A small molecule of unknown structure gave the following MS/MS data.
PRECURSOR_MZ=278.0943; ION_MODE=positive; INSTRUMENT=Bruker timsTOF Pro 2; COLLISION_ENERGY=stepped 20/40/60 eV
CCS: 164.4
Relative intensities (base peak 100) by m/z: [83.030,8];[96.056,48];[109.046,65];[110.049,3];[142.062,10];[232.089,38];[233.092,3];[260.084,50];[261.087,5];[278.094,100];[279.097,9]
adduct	[M+H]+
neutral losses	H2O (water) to 260.084, CH2O2 (formic acid (or H2O + CO)) to 232.089
formula	C13H12FN3O3
smiles	O=C(O)Cn1ccc(NC(=O)Cc2cccc(F)c2)n1
